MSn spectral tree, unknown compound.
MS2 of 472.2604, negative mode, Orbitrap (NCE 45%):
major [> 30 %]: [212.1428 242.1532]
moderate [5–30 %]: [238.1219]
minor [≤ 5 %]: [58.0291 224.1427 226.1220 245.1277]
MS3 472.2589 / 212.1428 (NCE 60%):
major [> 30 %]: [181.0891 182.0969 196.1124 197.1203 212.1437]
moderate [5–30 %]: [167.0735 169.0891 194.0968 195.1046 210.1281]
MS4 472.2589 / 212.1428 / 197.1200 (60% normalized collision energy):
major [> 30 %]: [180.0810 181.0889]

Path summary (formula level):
C29H34N3O3-, minus C14H16N2O3 gives C15H18N-, minus CH3 gives C14H15N-
1. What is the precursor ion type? [M-H]-
2. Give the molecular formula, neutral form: C29H35N3O3
3. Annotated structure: CCc1cccc2c3c([nH]c12)C(CC)(CC(=O)NCC1CC(=O)N(Cc2ccccc2)C1)OCC3
